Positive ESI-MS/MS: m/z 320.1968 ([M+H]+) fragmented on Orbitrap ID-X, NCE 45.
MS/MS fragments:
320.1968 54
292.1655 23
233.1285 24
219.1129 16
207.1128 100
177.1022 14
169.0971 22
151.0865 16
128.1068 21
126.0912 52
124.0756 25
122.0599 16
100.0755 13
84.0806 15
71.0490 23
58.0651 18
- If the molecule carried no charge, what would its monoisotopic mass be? 319.1896
- Detected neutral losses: C2H4 (ethylene) to 292.1655
- Deduce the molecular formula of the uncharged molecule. C17H25N3O3
- Detected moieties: amide, tertiary amine
- Structure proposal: O=C(c1noc2c1CCCC2)N1CCCN(C2CCOC2)CC1
